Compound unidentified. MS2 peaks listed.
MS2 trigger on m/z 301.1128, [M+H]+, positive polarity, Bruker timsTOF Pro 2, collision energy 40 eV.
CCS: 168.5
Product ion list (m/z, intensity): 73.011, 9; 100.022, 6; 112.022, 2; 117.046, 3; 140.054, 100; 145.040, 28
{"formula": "C15H16N4OS", "smiles": "Cc1cnc(C(C)(C)NC(=O)c2cccc3cn[nH]c23)s1"}
